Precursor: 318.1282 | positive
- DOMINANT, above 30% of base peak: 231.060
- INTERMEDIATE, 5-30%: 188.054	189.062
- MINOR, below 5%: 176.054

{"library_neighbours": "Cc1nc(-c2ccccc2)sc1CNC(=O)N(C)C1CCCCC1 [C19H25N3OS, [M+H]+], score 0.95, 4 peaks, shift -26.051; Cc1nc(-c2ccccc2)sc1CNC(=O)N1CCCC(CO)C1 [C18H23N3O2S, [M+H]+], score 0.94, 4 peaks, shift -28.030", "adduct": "[M+H]+", "formula": "C16H19N3O2S", "fragments": "231.060 C12H11N2OS+; 189.062 C11H11NS+; 188.054 C11H10NS+", "rdbe": "9", "smiles": "Cc1nc(-c2ccccc2)sc1CNC(=O)N1CCOCC1", "instrument": "Bruker timsTOF Pro 2", "collision_energy": "40 eV", "ccs": "179.5"}
